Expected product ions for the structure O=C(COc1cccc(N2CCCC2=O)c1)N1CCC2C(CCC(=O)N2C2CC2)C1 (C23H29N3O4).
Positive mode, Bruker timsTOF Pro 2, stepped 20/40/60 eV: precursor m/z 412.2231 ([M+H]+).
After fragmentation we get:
Peak m/z = 82.0657, 94.0656, 96.0813, 110.0604, 122.0605, 124.1126, 138.0919, 150.0918, 152.1074, 162.0917, 164.1075, 178.0865, 190.0866, 207.1496, 218.0820, 285.1602, 313.1555, 412.2247
rel_int = 6, 2, 5, 8, 10, 4, 3, 4, 35, 8, 2, 2, 17, 4, 4, 2, 2, 100
label = C5H8N+, C6H8N+, C6H10N+, C6H8NO+, C7H8NO+, C8H14N+, C8H12NO+, C9H12NO+, C9H14NO+, C10H12NO+, C10H14NO+, C10H12NO2+, C11H12NO2+, C12H19N2O+, C12H12NO3+, C17H21N2O2+, C18H21N2O3+, C23H30N3O4+
Ion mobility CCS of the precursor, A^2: 189.2
